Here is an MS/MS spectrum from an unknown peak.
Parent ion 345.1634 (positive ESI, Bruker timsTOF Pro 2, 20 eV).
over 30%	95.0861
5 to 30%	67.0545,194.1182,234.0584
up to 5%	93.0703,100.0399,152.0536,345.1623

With [M+H]+ as the ion type, we get M = 345.1634 - 1.0073 = 344.1561.
Formula: C19H24N2O2S, +0.8 ppm, RDBE 9 (one of 63 candidates at 10 ppm).
Key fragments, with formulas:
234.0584 C12H12NO2S+, loss of C7H13N
194.1182 C11H16NO2+, loss of C8H9NS
95.0861 C7H11+, loss of C12H14N2O2S
93.0703 C7H9+, loss of C12H16N2O2S
67.0545 C5H7+, loss of C14H18N2O2S
Rough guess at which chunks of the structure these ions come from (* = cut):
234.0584 *C(=O)CCC(=O)N1CCSc2ccccc21
194.1182 *C(=O)CCC(=O)NC(C1CC1)C1CC1
95.0861 *C(C1CC1)C1CC1
93.0703 *C(C1CC1)C1CC1
Final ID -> O=C(CCC(=O)N1CCSc2ccccc21)NC(C1CC1)C1CC1 | C19H24N2O2S
